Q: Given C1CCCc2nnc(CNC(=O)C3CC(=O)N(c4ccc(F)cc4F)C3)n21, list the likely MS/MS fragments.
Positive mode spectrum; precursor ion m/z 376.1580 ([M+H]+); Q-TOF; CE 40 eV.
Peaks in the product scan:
124.0877(20),
136.0877(100),
142.0472(5) (C7H6F2N+),
153.1144(67),
196.0574(3) (C10H8F2NO+),
207.1240(23) (C10H15N4O+),
235.1198(39) (C11H15N4O2+),
247.1193(5) (C12H15N4O2+),
376.1583(11) (C18H20F2N5O2+)
Collision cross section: 181.3
